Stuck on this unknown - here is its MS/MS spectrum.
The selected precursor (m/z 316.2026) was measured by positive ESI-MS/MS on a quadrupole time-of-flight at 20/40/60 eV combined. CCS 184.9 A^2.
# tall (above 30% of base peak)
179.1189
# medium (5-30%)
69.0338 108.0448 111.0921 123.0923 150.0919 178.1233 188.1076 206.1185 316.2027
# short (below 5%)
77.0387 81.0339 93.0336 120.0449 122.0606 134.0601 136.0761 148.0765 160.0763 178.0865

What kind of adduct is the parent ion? [M+H]+
MolecularFormula: C18H25N3O2
Putative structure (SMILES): CCOc1ccc(NC(=O)C(C)Cn2nc(C)c(C)c2C)cc1
